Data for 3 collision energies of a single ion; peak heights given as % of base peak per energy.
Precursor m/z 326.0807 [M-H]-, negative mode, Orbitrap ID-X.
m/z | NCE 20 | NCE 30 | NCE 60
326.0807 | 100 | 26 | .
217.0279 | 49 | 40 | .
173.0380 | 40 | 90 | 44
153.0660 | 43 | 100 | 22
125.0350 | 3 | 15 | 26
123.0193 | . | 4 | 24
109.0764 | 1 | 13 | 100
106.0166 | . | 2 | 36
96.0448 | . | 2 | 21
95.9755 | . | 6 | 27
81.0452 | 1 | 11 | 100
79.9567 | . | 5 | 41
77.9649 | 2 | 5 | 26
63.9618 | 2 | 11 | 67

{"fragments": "217.0279 C7H9N2O4S-, 173.0380 C6H9N2O2S-, 153.0660 C7H9N2O2-, 109.0764 C6H9N2-, 96.0448 C5H6NO-, 79.9567 O3S-, 77.9649 NO2S-, 63.9618 O2S-", "formula": "C13H17N3O5S", "smiles": "CCN1C=C(C(=O)OCc2c(C)noc2C)C(C)=NS1(=O)=O", "name": "(3,5-DIMETHYL-4-ISOXAZOLYL)METHYL 2-ETHYL-5-METHYL-2H-1,2,6-THIADIAZINE-4-CARBOXYLATE 1,1-DIOXIDE"}
